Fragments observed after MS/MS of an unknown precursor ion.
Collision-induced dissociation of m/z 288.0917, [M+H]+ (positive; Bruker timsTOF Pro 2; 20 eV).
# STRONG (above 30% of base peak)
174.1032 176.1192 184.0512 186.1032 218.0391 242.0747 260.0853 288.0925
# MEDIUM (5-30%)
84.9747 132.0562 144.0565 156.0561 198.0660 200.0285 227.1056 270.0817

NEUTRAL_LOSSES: H2O (water) to 270.0817
Provide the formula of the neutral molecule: C13H13N5OS
Putative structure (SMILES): CCCNc1ccc(C#N)cc1NC(=O)c1csnn1
